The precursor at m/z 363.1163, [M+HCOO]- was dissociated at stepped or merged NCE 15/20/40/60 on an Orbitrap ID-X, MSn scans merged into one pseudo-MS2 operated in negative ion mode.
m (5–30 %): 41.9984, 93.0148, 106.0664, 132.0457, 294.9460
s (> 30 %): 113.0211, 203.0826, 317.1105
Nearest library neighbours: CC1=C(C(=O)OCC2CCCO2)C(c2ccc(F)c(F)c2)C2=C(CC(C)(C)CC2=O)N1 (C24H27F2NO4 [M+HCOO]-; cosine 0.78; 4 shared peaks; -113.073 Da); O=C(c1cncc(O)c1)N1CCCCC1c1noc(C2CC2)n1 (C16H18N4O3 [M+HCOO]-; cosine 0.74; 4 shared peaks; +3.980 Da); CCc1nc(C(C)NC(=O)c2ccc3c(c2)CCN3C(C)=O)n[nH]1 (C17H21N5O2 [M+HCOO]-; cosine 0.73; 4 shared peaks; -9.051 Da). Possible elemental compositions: C17H16F2N2O2 (+0.4 ppm), C12H22N4O2S2 (-1.0 ppm), C11H18N4O7 (+1.7 ppm), C9H23N2O8P (-3.5 ppm); 29 CHNOPSFCl formulas within 5 ppm. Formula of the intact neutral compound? C17H16F2N2O2. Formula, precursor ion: C18H17F2N2O4-. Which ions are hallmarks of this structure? 41.9984 = cyanate. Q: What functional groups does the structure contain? amide, benzene ring, aryl fluoride. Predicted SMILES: CCNC(=O)c1ccc(C)c(NC(=O)c2cccc(F)c2F)c1.
